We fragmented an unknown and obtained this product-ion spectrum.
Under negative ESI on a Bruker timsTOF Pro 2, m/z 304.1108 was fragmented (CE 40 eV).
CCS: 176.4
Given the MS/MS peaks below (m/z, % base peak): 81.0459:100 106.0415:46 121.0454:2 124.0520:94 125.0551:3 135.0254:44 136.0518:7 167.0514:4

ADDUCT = [M-H]-
NEUTRAL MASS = 305.1176
PRECURSOR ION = C15H15FN3O3-
FRAGMENTS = 124.0520 C5H6N3O-; 106.0415 C5H4N3-; 81.0459 C4H5N2-
FORMULA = C15H16FN3O3
RDBE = 9
GROUPS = ester, amide, methoxy, benzene ring, pyrazole, aryl fluoride
SMILES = COC(=O)C(CNC(=O)c1cn[nH]c1C)c1ccc(F)cc1
